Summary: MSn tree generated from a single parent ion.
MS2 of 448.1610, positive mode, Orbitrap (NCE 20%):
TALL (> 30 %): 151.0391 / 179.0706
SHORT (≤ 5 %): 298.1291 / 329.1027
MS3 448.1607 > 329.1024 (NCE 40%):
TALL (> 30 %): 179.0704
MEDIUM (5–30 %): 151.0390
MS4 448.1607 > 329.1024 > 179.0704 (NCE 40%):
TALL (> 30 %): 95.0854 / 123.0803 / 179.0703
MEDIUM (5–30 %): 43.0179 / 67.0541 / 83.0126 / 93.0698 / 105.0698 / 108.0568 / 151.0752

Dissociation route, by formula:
C22H26NO9+ -(C4H9NO3)-> C18H17O6+ -(C8H6O3)-> C10H11O3+
ADDUCT	[M+H]+
FORMULA	C22H25NO9
CLASS	Phenylpropanoids and polyketides / Depsides and depsidones
SMILES	Cc1cc(OC(=O)c2c(C)c(C)c(O)c(C)c2O)cc(O)c1C(=O)NC(C(=O)O)C(C)O
NAME	2-[[4-(2,4-dihydroxy-3,5,6-trimethylbenzoyl)oxy-2-hydroxy-6-methylbenzoyl]amino]-3-hydroxybutanoic acid
